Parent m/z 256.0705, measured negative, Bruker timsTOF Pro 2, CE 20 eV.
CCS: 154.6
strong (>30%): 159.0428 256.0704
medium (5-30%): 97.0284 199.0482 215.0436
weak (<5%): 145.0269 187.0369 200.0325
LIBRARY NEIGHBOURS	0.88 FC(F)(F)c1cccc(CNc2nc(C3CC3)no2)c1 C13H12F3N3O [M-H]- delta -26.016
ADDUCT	[M-H]-
FORMULA	C11H10F3N3O
FRAGMENTS	159.0428 C8H6F3-, 145.0269 C7H4F3-
SMILES	Cc1noc(NCc2cccc(C(F)(F)F)c2)n1
